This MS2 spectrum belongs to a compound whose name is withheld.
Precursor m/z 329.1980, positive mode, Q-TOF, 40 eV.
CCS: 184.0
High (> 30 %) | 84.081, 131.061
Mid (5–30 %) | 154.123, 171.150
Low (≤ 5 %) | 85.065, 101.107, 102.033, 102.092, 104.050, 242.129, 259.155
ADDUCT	[M+H]+
FORMULA	C18H24N4O2
SMILES	CC(C)C(=O)NC1CCCN(C(=O)CNc2ccc(C#N)cc2)C1
